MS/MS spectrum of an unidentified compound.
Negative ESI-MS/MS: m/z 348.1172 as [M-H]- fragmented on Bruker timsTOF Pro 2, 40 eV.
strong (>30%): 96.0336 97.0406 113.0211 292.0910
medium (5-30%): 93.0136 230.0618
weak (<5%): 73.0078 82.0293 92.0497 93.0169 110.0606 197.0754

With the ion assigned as [M-H]-, the free molecule has mass 348.1172 + 1.0073 = 349.1245.
formula_candidates=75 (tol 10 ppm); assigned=C17H17F2N3O3; error=+1.9 ppm; rdbe=10
Fragment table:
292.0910 C14H12F2N3O2-, loss of C3H4O
230.0618 C13H9FNO2-, loss of C4H7FN2O
113.0211 C6H3F2-, loss of C11H13N3O3
97.0406 C4H5N2O-, loss of C13H11F2NO2
93.0136 C6H2F-, loss of C11H14FN3O3
Assign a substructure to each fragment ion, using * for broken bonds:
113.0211 *c1c(F)cccc1F
97.0406 *Nc1cc(C)on1
Confirmed: Cc1cc(NC(=O)C2CCN(C(=O)c3c(F)cccc3F)CC2)no1 (C17H17F2N3O3).
